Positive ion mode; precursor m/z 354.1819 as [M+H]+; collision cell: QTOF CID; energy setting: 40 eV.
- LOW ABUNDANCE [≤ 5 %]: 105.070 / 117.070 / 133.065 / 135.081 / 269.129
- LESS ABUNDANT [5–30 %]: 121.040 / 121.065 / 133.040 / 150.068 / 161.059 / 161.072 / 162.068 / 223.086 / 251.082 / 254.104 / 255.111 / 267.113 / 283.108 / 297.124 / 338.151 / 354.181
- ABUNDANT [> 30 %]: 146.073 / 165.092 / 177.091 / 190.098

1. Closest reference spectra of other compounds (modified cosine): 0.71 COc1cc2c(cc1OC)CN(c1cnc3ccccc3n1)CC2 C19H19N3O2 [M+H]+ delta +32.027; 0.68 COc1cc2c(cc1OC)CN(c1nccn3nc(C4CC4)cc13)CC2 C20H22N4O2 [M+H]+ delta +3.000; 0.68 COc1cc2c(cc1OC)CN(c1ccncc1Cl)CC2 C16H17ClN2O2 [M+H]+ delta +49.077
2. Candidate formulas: C13H29ClN5O2P (-0.3 ppm), C20H23N3O3 (+1.9 ppm), C12H24F5N3O3 (+2.4 ppm), C20H26ClF2N (+6.9 ppm), C17H27N3O3S (-7.6 ppm); 46 CHNOPSFCl formulas within 10 ppm
3. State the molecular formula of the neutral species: C20H23N3O3
4. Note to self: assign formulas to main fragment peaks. 190.098 C10H12N3O+, 177.091 C11H13O2+, 165.092 C10H13O2+
5. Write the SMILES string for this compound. COc1cc2c(cc1OC)CN(c1ccc(C(=O)NC3CC3)cn1)CC2
